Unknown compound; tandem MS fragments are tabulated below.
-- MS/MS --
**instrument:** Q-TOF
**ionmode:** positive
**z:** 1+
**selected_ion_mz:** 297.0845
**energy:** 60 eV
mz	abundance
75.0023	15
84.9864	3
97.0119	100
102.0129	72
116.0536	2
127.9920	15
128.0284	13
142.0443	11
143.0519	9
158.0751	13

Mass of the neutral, [M+H]+ basis: 297.0845 - 1.0073 = 296.0772 Da
55 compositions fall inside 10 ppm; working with C12H16N4OS2 (+2.3 ppm; RDBE 7).
Fragment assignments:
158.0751 C6H12N3S+, loss of C6H5NOS
142.0443 C5H8N3S+, loss of C7H9NOS
127.9920 C3H2N3OS+, loss of C9H15NS
102.0129 C2H4N3S+, loss of C10H13NOS
97.0119 C5H5S+, loss of C7H12N4OS
These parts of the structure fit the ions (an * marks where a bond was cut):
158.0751 *Nc1nnc(C(C)(C)C)s1
127.9920 *C(=O)Nc1nnc(*)s1
102.0129 *Nc1nnc(*)s1
97.0119 *Cc1cccs1
Conclusion: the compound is CC(C)(C)c1nnc(NC(=O)NCc2cccs2)s1, formula C12H16N4OS2.
